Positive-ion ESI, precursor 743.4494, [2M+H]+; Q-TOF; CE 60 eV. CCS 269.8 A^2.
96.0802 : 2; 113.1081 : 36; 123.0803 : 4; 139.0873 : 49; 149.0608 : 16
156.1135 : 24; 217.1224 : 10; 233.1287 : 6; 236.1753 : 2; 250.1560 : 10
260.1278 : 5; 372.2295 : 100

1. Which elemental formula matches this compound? C21H29N3O3
2. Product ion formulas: 372.2295 C21H30N3O3+; 156.1135 C7H14N3O+; 149.0608 C9H9O2+; 139.0873 C7H11N2O+; 113.1081 C6H13N2+
3. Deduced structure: O=C(NCC1(c2ccc3c(c2)OCCO3)CCCC1)N1CC2CCC1CN2
